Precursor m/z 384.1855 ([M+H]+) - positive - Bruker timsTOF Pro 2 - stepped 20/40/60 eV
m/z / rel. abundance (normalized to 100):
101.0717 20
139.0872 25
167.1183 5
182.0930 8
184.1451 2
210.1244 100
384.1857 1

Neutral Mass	383.1769
Precursor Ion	C17H24F2N5O3+
Fragments	167.1183 C9H15N2O+, 101.0717 C4H9N2O+
Formula	C17H23F2N5O3
Rdbe	8
Groups	urea, pyridine, piperidine
Smiles	O=C(Nc1cccnc1OCC(F)F)N1CCC(N2CCCNC2=O)CC1
Name	N-[2-(2,2-difluoroethoxy)pyridin-3-yl]-4-(2-oxo-1,3-diazinan-1-yl)piperidine-1-carboxamide
